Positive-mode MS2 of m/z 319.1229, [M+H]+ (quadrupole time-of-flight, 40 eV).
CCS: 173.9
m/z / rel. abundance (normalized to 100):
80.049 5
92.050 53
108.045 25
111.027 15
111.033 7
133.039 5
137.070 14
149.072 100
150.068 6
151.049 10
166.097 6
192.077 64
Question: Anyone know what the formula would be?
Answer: C15H18N4O2S
Question: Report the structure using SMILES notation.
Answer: Cn1cnc2c(c1=O)CCN(C(=O)NCCc1ccsc1)C2
